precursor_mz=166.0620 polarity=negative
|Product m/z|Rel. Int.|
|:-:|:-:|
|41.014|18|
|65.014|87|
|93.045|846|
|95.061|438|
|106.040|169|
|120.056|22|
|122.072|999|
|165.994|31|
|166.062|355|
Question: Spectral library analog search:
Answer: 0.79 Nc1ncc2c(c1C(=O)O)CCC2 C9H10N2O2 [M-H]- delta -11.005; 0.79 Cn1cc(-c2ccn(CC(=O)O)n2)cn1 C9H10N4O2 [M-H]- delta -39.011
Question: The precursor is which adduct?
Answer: [M-H]-
Question: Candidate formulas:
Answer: C7H9N3O2 (-1.2 ppm)
Question: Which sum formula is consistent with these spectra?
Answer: C7H9N3O2
Question: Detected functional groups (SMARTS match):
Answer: carboxylic acid; pyrimidine
Question: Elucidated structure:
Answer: Cc1cc(NCC(=O)O)ncn1
Question: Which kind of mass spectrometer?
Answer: Orbitrap ID-X
Question: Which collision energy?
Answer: stepped or merged NCE 20/30/60
